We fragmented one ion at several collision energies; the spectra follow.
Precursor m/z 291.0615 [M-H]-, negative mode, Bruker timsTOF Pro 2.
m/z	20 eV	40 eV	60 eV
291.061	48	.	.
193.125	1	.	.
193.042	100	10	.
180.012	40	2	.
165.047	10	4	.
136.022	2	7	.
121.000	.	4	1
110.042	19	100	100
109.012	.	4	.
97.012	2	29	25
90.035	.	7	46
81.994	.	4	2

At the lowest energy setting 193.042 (C9H6FN2O2-) is the base peak; at the highest, 110.042 (C6H5FN-) is.
- Elemental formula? C14H13FN2O2S
- Suggested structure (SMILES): Cc1ccc(C(=O)NCC(=O)Nc2cccc(F)c2)s1
